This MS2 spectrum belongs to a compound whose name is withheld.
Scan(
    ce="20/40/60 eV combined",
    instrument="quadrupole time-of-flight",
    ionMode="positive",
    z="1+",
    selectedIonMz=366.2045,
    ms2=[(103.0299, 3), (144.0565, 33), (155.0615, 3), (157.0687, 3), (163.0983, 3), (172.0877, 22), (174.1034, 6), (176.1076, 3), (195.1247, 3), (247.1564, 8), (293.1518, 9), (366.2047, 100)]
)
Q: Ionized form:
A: [M+H]+
Q: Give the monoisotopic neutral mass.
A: 365.1964
Q: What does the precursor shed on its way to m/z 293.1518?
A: C3H7NO
Q: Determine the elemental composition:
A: C19H23N7O
Q: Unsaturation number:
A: 12
Q: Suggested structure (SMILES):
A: Cc1nc(C(=O)N(C)C)nc(N2CCC(Nc3cccc(C#N)n3)C2)c1C
